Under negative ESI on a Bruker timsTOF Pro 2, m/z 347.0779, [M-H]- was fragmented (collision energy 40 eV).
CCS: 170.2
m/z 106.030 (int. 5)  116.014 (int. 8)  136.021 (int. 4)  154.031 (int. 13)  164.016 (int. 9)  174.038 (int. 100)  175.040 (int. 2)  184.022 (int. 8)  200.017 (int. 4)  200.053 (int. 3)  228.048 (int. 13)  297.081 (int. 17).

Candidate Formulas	C14H16F3N2O3P (+0.3 ppm), C16H14F2N4OS (-1.3 ppm), C10H13F5N4O4 (-1.5 ppm), C13H12F4N4O3 (+1.8 ppm); 111 CHNOPSFCl formulas within 10 ppm
Formula	C13H12F4N4O3
Precursor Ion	C13H11F4N4O3-
Groups	amide, benzene ring
Smiles	n1cncn1C(C)C(=O)Nc1ccc(OC(F)F)cc1OC(F)F
